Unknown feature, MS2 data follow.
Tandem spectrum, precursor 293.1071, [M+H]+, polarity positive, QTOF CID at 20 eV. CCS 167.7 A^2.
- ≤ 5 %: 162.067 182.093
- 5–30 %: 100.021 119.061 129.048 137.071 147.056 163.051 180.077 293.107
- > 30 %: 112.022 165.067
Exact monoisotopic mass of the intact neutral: 292.0994. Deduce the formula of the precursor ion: C13H17N4O2S+. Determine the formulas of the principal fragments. 165.067 C8H9N2O2+, 119.061 C7H7N2+, 112.022 C5H6NS+. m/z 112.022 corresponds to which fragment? C5H6NS+. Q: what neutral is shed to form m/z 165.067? C5H8N2S. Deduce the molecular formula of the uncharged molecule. C13H16N4O2S. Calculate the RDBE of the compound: 8. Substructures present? amide; pyrazole; thiazole. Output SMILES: Cc1ncsc1CNC(=O)c1c[nH]nc1C1CCOC1.
